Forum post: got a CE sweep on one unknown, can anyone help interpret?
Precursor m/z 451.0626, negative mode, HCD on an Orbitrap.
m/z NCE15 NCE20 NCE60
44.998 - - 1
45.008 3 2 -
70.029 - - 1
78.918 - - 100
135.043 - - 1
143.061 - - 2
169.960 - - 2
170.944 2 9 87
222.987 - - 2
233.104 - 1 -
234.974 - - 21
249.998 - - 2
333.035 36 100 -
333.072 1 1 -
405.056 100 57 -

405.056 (C17H18BrN4O3-) rules the low-energy spectrum, and 78.918 (Br-) rules the high-energy one.
1. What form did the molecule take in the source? [M+HCOO]-
2. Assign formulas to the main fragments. 405.056 C17H18BrN4O3-, 333.035 C14H14BrN4O-, 170.944 C6H4BrO-, 78.918 Br-
3. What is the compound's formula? C17H19BrN4O3
4. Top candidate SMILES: CC(Oc1ccc(Br)cc1)C(=O)Nc1cnn(CC(=O)NC2CC2)c1
